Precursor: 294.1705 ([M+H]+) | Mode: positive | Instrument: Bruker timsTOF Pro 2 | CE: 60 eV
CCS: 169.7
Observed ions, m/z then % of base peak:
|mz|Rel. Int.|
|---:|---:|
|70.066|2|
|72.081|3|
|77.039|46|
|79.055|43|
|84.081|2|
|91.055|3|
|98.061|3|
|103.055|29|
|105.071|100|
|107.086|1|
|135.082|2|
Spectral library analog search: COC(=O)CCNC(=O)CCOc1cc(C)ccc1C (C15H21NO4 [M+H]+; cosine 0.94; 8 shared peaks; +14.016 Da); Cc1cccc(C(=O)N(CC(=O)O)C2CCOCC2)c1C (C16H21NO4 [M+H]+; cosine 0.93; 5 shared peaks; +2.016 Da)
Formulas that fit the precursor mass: C9H23N7O2S (-0.6 ppm), C16H23NO4 (+1.8 ppm), C14H28FNS2 (-5.1 ppm); 14 CHNOPSFCl formulas within 10 ppm
Deduce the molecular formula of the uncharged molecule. C16H23NO4
Q: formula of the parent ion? C16H24NO4+
What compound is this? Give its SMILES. C(NC(=O)COc1c(C)cccc1C)(C(=O)OC)C(C)C
Substance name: methyl 2-[2-(2,6-dimethylphenoxy)acetamido]-3-methylbutanoate
